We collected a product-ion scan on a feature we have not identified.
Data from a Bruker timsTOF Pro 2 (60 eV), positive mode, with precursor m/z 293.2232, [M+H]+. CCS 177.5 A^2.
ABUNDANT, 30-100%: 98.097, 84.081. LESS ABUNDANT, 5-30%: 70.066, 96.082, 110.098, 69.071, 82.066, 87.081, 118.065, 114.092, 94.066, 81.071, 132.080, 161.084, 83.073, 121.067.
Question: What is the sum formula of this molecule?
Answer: C17H28N2O2
Question: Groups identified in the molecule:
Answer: alcohol, methoxy, tertiary amine, aniline nitrogen, benzene ring, piperidine
Question: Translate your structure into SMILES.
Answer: COc1cccc(NC2CCN(CC(O)C(C)C)CC2)c1
